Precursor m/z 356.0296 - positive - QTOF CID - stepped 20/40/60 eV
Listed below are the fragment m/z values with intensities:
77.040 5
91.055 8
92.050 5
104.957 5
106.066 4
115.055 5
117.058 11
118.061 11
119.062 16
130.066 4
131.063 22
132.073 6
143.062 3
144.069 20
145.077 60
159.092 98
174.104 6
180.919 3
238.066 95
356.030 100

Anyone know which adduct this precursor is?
[M+H]+
Which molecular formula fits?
C14H14ClN3O2S2
Signature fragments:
77.040 = phenyl
Ring/double-bond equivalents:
9
In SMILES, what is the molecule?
Cn1nc(CCNS(=O)(=O)c2ccc(Cl)s2)c2ccccc21
Identify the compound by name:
5-chloro-N-[2-(1-methyl-1H-indazol-3-yl)ethyl]thiophene-2-sulfonamide
